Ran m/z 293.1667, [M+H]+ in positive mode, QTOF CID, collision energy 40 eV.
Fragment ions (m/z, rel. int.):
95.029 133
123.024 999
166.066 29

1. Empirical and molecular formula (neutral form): C16H21FN2O2
2. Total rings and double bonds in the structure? 7
3. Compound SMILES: CCC(C)C(=O)N1CCN(C(=O)c2ccc(F)cc2)CC1
